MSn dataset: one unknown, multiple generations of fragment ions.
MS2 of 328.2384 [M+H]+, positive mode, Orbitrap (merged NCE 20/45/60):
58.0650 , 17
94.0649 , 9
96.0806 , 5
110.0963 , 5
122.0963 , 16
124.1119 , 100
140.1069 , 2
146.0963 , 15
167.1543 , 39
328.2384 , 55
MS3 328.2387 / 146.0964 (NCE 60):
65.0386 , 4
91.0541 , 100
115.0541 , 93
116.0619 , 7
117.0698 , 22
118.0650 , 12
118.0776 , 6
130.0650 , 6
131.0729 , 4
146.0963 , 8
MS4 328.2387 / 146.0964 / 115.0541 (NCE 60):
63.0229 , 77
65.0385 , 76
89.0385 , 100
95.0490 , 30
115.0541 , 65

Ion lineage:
C20H30N3O+, minus C10H18N2O gives C10H12N+, minus CH5N gives C9H7+
{"formula": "C20H29N3O", "smiles": "CN1CCCC2(CCN(CC(=O)Nc3ccc4c(c3)CCC4)C2)C1"}
